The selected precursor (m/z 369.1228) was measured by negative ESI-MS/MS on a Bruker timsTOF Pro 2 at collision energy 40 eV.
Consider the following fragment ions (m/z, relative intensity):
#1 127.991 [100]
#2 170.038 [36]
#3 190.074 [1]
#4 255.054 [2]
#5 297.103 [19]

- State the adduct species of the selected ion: [M-H]-
- Based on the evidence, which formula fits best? C17H23ClN2O5
- What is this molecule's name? 3-{1-[5-chloro-6-(propan-2-yloxy)pyridin-3-yl]-N-(oxan-4-yl)formamido}propanoic acid
- Structure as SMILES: CC(C)Oc1ncc(C(=O)N(CCC(=O)O)C2CCOCC2)cc1Cl
